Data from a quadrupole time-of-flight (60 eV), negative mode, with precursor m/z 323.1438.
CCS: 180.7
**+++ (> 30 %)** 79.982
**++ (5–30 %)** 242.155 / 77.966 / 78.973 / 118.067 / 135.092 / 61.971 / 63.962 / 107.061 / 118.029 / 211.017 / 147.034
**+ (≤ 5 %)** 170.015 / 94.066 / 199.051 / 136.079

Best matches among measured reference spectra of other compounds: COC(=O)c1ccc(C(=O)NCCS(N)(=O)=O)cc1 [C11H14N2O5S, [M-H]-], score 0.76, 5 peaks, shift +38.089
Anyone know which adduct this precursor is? [M-H]-
Neutral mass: 324.1508
Top-ranked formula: C16H24N2O3S
Identify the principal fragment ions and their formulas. 79.982 H2NO2S-, 78.973 HNO2S-, 77.966 NO2S-, 63.962 O2S-, 61.971 NOS-
Which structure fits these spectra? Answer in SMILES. CCc1ccc(NC(=O)CC2CCCCC2)cc1S(N)(=O)=O
What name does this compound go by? 2-cyclohexyl-N-(4-ethyl-3-sulfamoylphenyl)acetamide
